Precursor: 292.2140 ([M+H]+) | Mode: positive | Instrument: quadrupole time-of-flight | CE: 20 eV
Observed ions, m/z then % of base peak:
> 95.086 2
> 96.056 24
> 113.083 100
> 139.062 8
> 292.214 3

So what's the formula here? C15H25N5O. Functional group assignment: urea. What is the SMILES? Cn1cnc(CNC(=O)NCC2CC2C2CCCCC2)n1.
